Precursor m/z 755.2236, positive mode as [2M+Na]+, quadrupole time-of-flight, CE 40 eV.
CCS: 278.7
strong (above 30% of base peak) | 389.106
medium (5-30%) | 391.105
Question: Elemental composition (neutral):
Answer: C18H23ClN2O2S
